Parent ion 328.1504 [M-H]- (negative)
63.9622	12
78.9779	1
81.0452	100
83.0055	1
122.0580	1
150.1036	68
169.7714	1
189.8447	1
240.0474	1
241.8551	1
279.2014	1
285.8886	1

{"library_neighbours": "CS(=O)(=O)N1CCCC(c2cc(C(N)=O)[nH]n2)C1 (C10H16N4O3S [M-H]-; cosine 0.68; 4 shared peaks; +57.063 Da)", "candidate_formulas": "C15H24FN3O2S (+1.1 ppm), C14H26ClF2NO3 (+2.3 ppm), C17H25ClFNO2 (+5.7 ppm), C12H28FN3O2S2 (-9.2 ppm), C20H24ClNO (+9.2 ppm); 39 CHNOPSFCl formulas within 10 ppm", "formula": "C15H24FN3O2S", "precursor_ion": "C15H23FN3O2S-", "smiles": "O=S(=O)(CC1CCCC1CF)N1CCCC(c2ccn[nH]2)C1", "instrument": "Bruker timsTOF Pro 2", "collision_energy": "60 eV", "ccs": "184.4"}
